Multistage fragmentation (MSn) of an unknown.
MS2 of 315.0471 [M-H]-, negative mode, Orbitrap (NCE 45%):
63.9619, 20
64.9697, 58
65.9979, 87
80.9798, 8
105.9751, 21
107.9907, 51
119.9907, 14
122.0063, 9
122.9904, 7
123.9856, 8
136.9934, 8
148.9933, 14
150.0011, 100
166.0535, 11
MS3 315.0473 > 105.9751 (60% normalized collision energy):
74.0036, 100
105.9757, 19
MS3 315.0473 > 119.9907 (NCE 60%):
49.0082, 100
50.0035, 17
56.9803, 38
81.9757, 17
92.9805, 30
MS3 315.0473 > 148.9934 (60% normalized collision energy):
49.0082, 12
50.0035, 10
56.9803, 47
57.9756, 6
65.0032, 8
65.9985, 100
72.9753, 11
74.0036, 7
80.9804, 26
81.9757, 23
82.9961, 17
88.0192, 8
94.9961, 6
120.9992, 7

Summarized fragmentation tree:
C12H15N2O4S2- -(C6H13NO4S)-> C6H2NS-
C12H15N2O4S2- -(C5H12NO3S)-> C7H3NOS-
So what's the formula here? C12H16N2O4S2
What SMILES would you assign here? C(C)OCCCNS(=O)(=O)c1cc(-c2ccno2)cs1
